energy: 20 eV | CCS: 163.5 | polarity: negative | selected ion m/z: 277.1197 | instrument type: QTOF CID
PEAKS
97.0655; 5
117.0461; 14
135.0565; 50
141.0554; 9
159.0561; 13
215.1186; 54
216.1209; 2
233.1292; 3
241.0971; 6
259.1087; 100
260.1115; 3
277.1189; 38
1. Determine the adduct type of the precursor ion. [M-H]-
2. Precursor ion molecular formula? C14H17N2O4-
3. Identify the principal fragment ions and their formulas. 259.1087 C14H15N2O3-; 215.1186 C13H15N2O-; 159.0561 C9H7N2O-; 135.0565 C7H7N2O-; 117.0461 C7H5N2-
4. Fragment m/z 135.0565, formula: C7H7N2O-
5. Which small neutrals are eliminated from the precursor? H2O (water) to 259.1087
6. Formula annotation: C14H18N2O4
7. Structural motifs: carboxylic acid, amide, benzene ring
8. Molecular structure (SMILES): C(C(=O)Nc1ccccc1C(N)=O)C(C)(C)CC(=O)O
